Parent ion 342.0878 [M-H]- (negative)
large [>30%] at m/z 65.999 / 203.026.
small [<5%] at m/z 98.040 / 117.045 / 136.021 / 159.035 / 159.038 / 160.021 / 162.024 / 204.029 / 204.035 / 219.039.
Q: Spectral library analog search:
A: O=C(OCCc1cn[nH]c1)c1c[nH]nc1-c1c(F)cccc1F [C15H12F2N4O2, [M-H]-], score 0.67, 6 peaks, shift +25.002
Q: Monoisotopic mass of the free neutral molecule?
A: 343.0944
Q: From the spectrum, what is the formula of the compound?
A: C15H13F4N3O2
Q: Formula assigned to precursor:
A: C15H12F4N3O2-
Q: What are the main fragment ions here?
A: 203.026 C10H4FN2O2-, 160.021 C9H3FNO-
Q: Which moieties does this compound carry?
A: amide; benzene ring; pyrimidine; trifluoromethyl; aryl fluoride
Q: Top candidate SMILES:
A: O=C(Cc1nc2cc(F)ccc2c(=O)[nH]1)N(CC(F)(F)F)C1CC1
Q: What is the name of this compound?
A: N-cyclopropyl-2-(7-fluoro-4-oxo-3,4-dihydroquinazolin-2-yl)-N-(2,2,2-trifluoroethyl)acetamide
Q: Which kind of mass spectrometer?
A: Bruker timsTOF Pro 2
Q: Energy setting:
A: 60 eV
Q: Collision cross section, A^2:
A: 173.8
